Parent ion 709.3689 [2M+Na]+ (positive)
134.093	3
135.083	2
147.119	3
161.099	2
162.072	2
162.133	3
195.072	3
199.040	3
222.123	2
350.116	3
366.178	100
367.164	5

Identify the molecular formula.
C19H25N3O3
Suggested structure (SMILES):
CC1CC1c1ccc(CN(Cc2cc(=O)n(C)c(=O)n2C)C2CC2)o1
MS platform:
Bruker timsTOF Pro 2
Which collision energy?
60 eV
CCS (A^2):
266.9
